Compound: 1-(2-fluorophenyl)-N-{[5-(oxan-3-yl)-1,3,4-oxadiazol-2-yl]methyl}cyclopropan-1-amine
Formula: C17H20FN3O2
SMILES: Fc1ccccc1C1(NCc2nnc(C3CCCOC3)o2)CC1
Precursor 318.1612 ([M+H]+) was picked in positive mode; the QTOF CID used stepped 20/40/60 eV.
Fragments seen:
strong (>30%): 115.0547 [C9H7+] 135.0610 [C9H8F+] 164.0878 [C10H11FN+]
medium (5-30%): 109.0453 [C7H6F+] 133.0453 [C9H6F+] 155.0822 [C7H11N2O2+] 189.0828 318.1619 [C17H21FN3O2+]
CCS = 178.0
